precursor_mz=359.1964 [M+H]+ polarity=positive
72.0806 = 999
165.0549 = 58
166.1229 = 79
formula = C20H26N2O4
precursor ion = C20H27N2O4+
rdbe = 9
smiles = C(CN(C)C)Oc1ccc(CNC(=O)c2ccc(OC)c(OC)c2)cc1
name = Itopride
instrument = Orbitrap ID-X
collision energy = NCE 30%
